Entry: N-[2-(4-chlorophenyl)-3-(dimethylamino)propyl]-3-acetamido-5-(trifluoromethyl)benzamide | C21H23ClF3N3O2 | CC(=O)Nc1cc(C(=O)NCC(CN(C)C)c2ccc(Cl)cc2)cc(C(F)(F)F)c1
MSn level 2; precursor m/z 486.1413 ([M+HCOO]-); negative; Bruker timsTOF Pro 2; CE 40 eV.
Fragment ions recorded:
137.016 39
160.038 46
202.049 302
215.044 58
245.055 23
257.055 161
346.094 42
398.127 134
440.136 999
